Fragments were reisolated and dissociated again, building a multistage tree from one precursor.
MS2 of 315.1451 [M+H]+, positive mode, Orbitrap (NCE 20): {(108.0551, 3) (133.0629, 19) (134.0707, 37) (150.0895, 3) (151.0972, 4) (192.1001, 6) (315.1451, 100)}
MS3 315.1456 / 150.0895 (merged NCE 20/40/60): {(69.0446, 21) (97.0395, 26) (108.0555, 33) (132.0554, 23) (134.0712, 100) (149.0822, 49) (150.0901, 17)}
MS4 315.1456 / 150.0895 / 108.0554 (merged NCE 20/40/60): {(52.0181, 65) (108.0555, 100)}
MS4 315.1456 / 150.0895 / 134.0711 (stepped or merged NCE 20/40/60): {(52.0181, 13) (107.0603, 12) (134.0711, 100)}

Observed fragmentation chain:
C16H19N4O3+, minus C9H9O3 gives C7H10N4+, minus C2H4N gives C5H6N3+
C16H19N4O3+, minus C9H9O3 gives C7H10N4+, minus H2N gives C7H8N3+
formula	C16H18N4O3
smiles	COc1ccccc1OCC(=O)NC1CN(c2cnccn2)C1
